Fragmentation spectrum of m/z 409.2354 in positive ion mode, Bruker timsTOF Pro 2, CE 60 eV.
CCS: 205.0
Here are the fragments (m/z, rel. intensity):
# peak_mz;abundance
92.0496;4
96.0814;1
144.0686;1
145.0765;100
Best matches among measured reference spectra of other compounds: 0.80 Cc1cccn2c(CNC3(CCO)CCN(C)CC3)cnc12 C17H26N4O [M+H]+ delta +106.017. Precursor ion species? [M+H]+. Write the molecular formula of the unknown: C22H28N6O2. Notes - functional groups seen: alcohol; tertiary amine; pyridine; piperidine; pyrrolidine; imidazole. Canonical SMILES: OC1CCN(c2cnn(C3CCCN(Cc4cnc5cc(C)ccn45)C3)c(=O)c2)C1.
